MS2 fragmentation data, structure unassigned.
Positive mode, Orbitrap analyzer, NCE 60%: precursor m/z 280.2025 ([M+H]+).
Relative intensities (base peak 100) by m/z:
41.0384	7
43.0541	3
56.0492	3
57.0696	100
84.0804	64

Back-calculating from [M+H]+, 280.2025 - 1.0073 yields a neutral mass of 279.1952 Da.
Elemental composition C15H25N3O2 (+2.0 ppm, RDBE 5), picked from 5 formulas within 5 ppm.
Identify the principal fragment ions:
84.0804 C5H10N+, loss of C10H16N2O2; tetrahydropyridinium (piperidine type)
57.0696 C4H9+, loss of C11H17N3O2; butyl cation
56.0492 C3H6N+, loss of C12H20N2O2
43.0541 C3H7+, loss of C12H19N3O2
41.0384 C3H5+, loss of C12H21N3O2
Result: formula C15H25N3O2, SMILES CCCC(C(=O)N1CCCCC1c1ncon1)C(C)C
